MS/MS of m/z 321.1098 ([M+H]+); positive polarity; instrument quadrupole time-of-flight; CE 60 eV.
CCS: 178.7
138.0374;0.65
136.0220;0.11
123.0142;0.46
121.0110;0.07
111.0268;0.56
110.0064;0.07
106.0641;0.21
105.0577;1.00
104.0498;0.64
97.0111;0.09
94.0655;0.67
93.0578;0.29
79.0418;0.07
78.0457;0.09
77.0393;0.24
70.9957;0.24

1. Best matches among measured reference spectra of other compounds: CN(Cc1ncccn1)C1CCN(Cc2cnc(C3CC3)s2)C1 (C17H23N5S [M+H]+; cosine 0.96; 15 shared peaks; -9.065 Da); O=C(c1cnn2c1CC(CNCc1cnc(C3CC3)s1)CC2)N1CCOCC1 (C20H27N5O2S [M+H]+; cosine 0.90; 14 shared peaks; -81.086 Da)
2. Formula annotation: C16H20N2OS2
3. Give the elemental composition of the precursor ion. C16H21N2OS2+
4. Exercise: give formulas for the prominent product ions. 138.0374 C7H8NS+; 111.0268 C6H7S+; 94.0655 C6H8N+
5. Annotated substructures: alcohol; tertiary amine; pyrrolidine; thiophene; thiazole
6. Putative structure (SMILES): OCC1CN(Cc2cnc(C3CC3)s2)CC1c1ccsc1
